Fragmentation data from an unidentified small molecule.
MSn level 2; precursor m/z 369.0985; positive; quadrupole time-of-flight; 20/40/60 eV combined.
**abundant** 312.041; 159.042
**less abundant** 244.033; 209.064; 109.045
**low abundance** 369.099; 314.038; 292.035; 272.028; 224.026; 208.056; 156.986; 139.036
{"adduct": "[M+H]+", "formula": "C18H16ClF3N2O", "smiles": "O=C(NC1CC1)c1ccc(NCc2ccccc2C(F)(F)F)cc1Cl"}
